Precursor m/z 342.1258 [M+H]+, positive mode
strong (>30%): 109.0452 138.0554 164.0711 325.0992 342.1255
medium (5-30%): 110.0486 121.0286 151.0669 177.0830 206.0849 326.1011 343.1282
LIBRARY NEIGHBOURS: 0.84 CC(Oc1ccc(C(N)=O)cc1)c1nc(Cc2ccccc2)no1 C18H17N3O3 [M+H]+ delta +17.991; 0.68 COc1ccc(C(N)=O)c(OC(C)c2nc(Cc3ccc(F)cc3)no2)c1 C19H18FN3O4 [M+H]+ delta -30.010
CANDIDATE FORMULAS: C18H16FN3O3 (+2.8 ppm), C10H21ClFN7OS (-4.6 ppm), C18H16F5N (-5.2 ppm), C13H16F5N3O2 (+6.6 ppm), C15H18ClF2N5 (-9.8 ppm); 65 CHNOPSFCl formulas within 10 ppm
FORMULA: C18H16FN3O3
DIAGNOSTIC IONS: 109.0452 = fluorobenzyl
SMILES: c1cc(OC(C)c2nc(Cc3ccc(F)cc3)no2)ccc1C(N)=O
INSTRUMENT: Bruker timsTOF Pro 2
COLLISION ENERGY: 20 eV
CCS: 171.9
